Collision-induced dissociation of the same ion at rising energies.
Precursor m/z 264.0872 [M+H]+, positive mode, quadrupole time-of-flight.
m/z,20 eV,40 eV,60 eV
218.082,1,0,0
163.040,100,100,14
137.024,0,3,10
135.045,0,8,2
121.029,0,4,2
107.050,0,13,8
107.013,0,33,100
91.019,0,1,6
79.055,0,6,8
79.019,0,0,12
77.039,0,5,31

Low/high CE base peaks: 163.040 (C9H7O3+) / 107.013 (C6H3O2+).
fragments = 163.040 C9H7O3+, 107.050 C7H7O+, 107.013 C6H3O2+, 79.019 C5H3O+, 77.039 C6H5+
formula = C13H13NO5
smiles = O=C(NC1(C(=O)O)CC1)c1cccc2c1OCCO2
